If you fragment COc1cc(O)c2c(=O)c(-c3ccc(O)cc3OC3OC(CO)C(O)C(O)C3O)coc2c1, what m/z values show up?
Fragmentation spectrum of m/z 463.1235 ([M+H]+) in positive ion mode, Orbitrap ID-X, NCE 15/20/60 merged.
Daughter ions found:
85.0283 2
161.0235 3
167.0342 13
203.0706 7
231.0656 24
245.0812 6
259.0603 2
301.0710 100
